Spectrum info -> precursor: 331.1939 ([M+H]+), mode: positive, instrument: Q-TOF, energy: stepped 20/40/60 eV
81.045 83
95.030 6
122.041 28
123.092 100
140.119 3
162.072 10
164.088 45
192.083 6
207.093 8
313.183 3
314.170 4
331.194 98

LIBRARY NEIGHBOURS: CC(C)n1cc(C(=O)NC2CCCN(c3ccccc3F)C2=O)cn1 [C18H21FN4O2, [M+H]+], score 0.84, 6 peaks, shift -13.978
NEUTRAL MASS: 330.1856
FORMULA: C18H23FN4O
FRAGMENTS: 314.170 C18H21FN3O+, 207.093 C11H12FN2O+, 192.083 C11H11FNO+, 164.088 C10H11FN+, 162.072 C10H9FN+, 140.119 C7H14N3+, 122.041 C7H5FN+, 95.030 C6H4F+
GROUPS: amide; aniline nitrogen; benzene ring; pyrrolidine; pyrazole; aryl fluoride
SMILES: O=C(NCc1ccn(C(C)C)n1)C1CCN(c2ccccc2F)C1
